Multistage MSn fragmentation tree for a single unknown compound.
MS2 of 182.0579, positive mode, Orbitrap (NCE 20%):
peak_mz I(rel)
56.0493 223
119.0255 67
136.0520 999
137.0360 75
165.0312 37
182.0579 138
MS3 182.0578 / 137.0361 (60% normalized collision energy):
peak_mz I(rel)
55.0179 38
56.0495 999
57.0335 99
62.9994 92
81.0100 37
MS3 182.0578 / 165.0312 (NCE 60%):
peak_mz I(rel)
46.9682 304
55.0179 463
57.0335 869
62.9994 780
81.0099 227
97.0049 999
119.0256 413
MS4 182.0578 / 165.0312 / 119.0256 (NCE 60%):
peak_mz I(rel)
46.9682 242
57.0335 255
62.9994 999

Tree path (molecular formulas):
C5H13NO4P+, minus CH3NO gives C4H10O3P+
C5H13NO4P+, minus H3N gives C5H10O4P+, minus CH2O2 gives C4H8O2P+
Question: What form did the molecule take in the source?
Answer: [M+H]+
Question: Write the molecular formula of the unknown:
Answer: C5H12NO4P
Question: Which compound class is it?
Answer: Carboxylic acids and derivatives / Amino acids, peptides, and analogues
Question: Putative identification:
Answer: Phosphinothricin
Question: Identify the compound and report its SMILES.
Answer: CP(=O)(O)CCC(N)C(=O)O
Question: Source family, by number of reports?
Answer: Streptomycetaceae
